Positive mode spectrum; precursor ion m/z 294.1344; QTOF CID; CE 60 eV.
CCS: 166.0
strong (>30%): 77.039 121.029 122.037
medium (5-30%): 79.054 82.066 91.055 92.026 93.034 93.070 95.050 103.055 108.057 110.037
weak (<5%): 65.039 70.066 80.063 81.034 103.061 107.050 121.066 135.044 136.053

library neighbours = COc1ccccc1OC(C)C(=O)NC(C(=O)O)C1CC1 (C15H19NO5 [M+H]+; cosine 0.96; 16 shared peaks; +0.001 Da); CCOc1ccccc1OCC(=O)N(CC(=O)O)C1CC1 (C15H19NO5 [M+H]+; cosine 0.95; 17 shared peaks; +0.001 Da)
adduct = [M+H]+
candidate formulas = C8H16F5N5O (-1.3 ppm), C15H19NO5 (+2.7 ppm), C13H21F2NO2S (+3.5 ppm); 23 CHNOPSFCl formulas within 10 ppm
formula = C15H19NO5
precursor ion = C15H20NO5+
fragments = 122.037 C7H6O2+; 121.029 C7H5O2+; 108.057 C7H8O+; 95.050 C6H7O+; 93.034 C6H5O+; 92.026 C6H4O+; 91.055 C7H7+; 77.039 C6H5+
groups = carboxylic acid; amide; benzene ring
smiles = CCOc1ccccc1OCC(=O)NC1(C(=O)O)CCC1
